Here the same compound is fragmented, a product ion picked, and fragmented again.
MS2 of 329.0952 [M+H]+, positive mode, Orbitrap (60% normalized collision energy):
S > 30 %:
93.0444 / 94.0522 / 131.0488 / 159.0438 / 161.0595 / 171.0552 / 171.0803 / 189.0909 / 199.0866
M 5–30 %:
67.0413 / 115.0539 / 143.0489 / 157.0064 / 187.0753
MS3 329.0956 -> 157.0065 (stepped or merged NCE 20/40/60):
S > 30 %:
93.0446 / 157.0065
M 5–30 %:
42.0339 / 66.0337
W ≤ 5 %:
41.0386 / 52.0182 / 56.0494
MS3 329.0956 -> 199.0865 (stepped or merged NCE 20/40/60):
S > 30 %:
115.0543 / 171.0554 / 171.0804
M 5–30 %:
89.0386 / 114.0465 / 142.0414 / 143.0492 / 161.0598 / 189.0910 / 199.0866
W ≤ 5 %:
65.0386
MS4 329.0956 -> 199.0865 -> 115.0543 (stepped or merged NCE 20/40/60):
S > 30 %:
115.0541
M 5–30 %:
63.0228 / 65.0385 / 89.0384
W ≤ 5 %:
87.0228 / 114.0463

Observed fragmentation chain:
C17H17N2O3S+ -(C12H12O)-> C5H5N2O2S+
formula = C17H16N2O3S
smiles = CCOc1ccc2cc(S(=O)(=O)Nc3ccncc3)ccc2c1
